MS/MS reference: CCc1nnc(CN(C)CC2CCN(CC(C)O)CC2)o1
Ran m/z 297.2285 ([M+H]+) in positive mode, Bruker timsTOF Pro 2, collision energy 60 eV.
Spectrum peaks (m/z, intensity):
| 67.0545 | 10 |
| 68.0494 | 12 |
| 70.0652 | 9 |
| 77.0384 | 13 |
| 79.0542 | 28 |
| 80.0493 | 14 |
| 81.0573 | 17 |
| 81.0699 | 10 |
| 82.0652 | 15 |
| 94.0652 | 32 |
| 95.0727 | 12 |
| 96.0808 | 64 |
| 98.0966 | 100 |
| 106.0659 | 7 |
| 108.0807 | 24 |
| 110.0963 | 7 |
| 121.0884 | 12 |
| 136.1128 | 14 |
| 154.1231 | 77 |
| 156.1386 | 75 |
